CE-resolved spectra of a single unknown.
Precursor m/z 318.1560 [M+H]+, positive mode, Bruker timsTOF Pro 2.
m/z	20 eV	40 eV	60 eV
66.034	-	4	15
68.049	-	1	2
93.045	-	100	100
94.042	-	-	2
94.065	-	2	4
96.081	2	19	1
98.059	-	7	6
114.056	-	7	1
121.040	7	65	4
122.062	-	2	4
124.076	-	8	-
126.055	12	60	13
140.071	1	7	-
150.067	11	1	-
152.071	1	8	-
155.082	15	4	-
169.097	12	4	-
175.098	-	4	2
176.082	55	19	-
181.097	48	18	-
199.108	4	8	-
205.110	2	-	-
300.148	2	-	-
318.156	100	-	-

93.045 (C5H5N2+) becomes the base peak at high energy, while 318.156 (C15H20N5O3+) holds that role at low energy.
Q: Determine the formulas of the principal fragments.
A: 181.097 C9H13N2O2+, 176.082 C9H10N3O+, 169.097 C8H13N2O2+, 155.082 C7H11N2O2+, 150.067 C7H8N3O+, 126.055 C6H8NO2+, 121.040 C6H5N2O+, 96.081 C6H10N+
Q: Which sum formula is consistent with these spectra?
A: C15H19N5O3
Q: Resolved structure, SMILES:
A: CNC(=O)C1CC(=O)N(C2CN(C(=O)c3cnc(C)cn3)C2)C1
